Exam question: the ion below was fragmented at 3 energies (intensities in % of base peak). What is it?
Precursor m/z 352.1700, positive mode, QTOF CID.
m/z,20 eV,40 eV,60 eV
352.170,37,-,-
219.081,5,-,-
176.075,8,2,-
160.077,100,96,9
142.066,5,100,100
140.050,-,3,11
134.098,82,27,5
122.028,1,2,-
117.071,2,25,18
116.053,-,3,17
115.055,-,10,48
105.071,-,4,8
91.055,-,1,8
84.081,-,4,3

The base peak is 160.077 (C10H10NO+) when the collision energy is low and 142.066 (C10H8N+) when it is high.
Question: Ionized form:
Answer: [M+H]+
Question: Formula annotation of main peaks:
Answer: 160.077 C10H10NO+, 142.066 C10H8N+, 140.050 C10H6N+, 134.098 C9H12N+, 117.071 C9H9+, 116.053 C5H10NS+, 115.055 C9H7+
Question: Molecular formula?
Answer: C17H25N3O3S
Question: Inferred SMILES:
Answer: CCS(=O)(=O)N1CCC(NC(=O)N2CCc3ccccc3C2)CC1
Question: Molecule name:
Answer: N-[1-(ethanesulfonyl)piperidin-4-yl]-1,2,3,4-tetrahydroisoquinoline-2-carboxamide
